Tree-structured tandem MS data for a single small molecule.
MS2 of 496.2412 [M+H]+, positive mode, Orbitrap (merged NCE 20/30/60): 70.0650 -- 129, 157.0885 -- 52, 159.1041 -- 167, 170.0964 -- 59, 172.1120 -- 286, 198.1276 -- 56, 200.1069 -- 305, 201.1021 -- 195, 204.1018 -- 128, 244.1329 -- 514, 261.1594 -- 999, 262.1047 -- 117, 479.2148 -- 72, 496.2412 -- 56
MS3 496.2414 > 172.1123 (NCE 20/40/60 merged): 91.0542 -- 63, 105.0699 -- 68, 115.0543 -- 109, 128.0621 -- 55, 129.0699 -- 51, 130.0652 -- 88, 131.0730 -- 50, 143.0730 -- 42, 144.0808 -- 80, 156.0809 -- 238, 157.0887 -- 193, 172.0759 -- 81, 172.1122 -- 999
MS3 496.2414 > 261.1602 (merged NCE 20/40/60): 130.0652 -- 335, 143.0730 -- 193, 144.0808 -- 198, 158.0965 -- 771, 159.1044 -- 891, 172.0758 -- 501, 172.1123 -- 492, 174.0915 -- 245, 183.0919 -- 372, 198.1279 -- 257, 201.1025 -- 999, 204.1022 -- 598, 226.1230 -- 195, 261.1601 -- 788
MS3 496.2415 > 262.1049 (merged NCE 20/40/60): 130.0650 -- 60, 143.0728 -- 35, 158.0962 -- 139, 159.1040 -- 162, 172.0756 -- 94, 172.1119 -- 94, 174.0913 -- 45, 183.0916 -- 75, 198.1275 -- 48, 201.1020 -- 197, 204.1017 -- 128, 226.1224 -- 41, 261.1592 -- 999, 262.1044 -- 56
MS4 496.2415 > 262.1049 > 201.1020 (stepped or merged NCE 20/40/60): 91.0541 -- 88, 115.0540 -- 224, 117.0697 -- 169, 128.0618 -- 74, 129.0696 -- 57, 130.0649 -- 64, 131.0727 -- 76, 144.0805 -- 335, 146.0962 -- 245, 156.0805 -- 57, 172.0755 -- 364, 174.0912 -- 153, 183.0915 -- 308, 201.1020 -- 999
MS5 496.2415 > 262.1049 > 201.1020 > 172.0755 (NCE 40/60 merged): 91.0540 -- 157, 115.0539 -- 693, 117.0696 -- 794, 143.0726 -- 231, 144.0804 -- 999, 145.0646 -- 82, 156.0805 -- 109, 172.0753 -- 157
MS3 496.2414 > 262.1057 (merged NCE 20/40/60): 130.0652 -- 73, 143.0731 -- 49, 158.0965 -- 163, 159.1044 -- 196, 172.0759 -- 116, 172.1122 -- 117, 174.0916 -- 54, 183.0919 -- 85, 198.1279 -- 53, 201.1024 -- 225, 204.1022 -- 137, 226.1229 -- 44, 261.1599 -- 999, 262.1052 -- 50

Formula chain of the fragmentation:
C25H33F3N3O4+ -(C13H19F3N2O4)-> C12H14N+
C25H33F3N3O4+ -(C10H12F3NO2)-> C15H21N2O2+
C25H33F3N3O4+ -(C13H18N2O2)-> C12H15F3NO2+
C25H33F3N3O4+ -(C13H18N2O2)-> C12H15F3NO2+
Composition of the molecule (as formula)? C25H32F3N3O4. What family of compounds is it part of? Organoheterocyclic compounds > Indoles and derivatives > Indolecarboxylic acids and derivatives. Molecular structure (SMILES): C(CNC(C)Cc1cc2c(c(C(N)=O)c1)N(CCCO)CC2)Oc1ccccc1OCC(F)(F)F. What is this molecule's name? Silodosin.
